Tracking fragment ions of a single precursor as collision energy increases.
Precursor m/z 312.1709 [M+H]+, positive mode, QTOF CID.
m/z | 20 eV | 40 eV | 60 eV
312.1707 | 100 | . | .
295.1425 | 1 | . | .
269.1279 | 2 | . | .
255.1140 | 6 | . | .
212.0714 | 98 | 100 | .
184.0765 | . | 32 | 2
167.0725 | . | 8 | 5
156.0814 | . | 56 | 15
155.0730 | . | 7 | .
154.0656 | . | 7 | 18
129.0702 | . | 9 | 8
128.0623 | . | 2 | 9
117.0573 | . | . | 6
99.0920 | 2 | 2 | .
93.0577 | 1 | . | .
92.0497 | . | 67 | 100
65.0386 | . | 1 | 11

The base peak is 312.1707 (C18H22N3O2+) when the collision energy is low and 92.0497 (C6H6N+) when it is high.
fragments: 212.0714 C13H10NO2+, 184.0765 C12H10NO+, 156.0814 C11H10N+, 154.0656 C11H8N+, 92.0497 C6H6N+, 65.0386 C5H5+
formula: C18H21N3O2
smiles: CC1CN(C(=O)c2cccc(OCc3cccnc3)c2)CCN1
